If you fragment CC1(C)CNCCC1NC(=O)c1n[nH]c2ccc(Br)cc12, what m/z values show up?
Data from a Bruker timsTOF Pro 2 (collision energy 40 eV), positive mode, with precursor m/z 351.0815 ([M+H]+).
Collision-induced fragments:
70.0656 7 C4H8N+
83.0862 24 C6H11+
112.1127 100 C7H14N+
222.9503 43 C8H4BrN2O+
334.0530 2 C15H17BrN3O+
Ion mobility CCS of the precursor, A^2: 179.1
